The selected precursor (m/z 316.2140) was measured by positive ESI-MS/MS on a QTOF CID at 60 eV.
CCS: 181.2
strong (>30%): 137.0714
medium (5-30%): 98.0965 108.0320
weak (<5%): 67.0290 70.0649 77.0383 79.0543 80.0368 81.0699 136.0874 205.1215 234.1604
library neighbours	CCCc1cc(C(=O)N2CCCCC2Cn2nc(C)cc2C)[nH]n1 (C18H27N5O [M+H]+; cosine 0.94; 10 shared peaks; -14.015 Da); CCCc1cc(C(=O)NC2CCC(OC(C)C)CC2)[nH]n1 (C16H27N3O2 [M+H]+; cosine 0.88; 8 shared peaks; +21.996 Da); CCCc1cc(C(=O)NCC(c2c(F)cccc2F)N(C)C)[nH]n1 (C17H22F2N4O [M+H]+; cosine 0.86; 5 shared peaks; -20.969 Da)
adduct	[M+H]+
formula	C17H25N5O
smiles	c1(C)cnn(CC2CCCCN2C(=O)c2cc(CCC)n[nH]2)c1
